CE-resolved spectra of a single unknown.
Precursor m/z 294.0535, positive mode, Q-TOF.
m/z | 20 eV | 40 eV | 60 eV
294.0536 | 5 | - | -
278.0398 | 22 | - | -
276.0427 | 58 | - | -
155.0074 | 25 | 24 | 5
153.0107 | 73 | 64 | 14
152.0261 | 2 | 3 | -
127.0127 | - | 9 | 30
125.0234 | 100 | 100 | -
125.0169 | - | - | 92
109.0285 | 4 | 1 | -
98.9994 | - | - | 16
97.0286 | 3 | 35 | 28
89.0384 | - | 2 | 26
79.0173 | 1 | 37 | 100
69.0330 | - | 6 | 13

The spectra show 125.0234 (C6H5O3+) as the strongest signal at low energy, with 79.0173 (C5H3O+) taking its place at high energy.
1. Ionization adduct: [M+H]+
2. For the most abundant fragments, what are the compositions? 276.0427 C14H11ClNO3+, 153.0107 C8H6ClO+, 125.0234 C6H5O3+, 125.0169 C7H6Cl+, 97.0286 C5H5O2+, 89.0384 C7H5+, 79.0173 C5H3O+, 69.0330 C4H5O+
3. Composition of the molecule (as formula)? C14H12ClNO4
4. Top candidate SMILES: Cc1cc(Cl)ccc1C(=O)NCc1ccc(C(=O)O)o1
